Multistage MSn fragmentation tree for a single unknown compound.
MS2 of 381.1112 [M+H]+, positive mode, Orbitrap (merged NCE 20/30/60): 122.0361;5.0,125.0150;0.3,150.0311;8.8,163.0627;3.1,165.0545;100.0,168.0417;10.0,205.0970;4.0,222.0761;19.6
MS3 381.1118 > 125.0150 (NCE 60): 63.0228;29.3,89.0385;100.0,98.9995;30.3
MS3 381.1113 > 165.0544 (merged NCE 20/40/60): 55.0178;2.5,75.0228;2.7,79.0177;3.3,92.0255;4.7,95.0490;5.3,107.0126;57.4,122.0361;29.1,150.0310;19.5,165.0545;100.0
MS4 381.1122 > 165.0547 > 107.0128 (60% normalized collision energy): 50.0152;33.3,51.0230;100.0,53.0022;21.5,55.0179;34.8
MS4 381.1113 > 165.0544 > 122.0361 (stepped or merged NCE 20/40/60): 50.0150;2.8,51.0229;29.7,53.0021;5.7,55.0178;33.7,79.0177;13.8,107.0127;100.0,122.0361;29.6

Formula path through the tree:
C17H21N2O6S+ -(C8H12N2O3S)-> C9H9O3+ -(C3H6O)-> C6H3O2+
C17H21N2O6S+ -(C8H12N2O3S)-> C9H9O3+ -(C2H3O)-> C7H6O2+
Formula: C17H20N2O6S
Class: Organic acids and derivatives > Carboxylic acids and derivatives > Amino acids, peptides, and analogues
Np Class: Amino acids and Peptides; β-lactams
Name: methicillin
Smiles: COc1cccc(OC)c1C(=O)NC1C(=O)N2C1SC(C)(C)C2C(=O)O
